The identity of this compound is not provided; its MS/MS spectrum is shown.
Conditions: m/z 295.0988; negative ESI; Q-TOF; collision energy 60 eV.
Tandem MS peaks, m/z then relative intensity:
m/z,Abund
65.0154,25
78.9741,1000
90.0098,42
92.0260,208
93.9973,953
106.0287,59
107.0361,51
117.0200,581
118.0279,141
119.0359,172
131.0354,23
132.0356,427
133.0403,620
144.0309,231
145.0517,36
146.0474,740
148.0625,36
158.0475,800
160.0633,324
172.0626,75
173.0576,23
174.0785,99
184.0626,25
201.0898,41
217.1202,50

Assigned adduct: [M-H]-. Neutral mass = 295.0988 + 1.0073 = 296.1061 Da.
Formula: C11H16N6O2S, +1.8 ppm, RDBE 7 (one of 39 candidates at 10 ppm).
The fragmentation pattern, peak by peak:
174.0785 C8H8N5-, loss of C3H7NO2S
160.0633 C7H6N5-, loss of C4H9NO2S
158.0475 C7H4N5-, loss of C4H11NO2S
146.0474 C6H4N5-, loss of C5H11NO2S
144.0309 C6H2N5-, loss of C5H13NO2S
119.0359 C5H3N4-, loss of C6H12N2O2S
117.0200 C5HN4-, loss of C6H14N2O2S
93.9973 CH4NO2S-, loss of C10H11N5
78.9741 HNO2S-, loss of C11H14N5
The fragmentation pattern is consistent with CC1CN(c2ncnc3nc[nH]c23)CCN1S(C)(=O)=O, formula C11H16N6O2S.
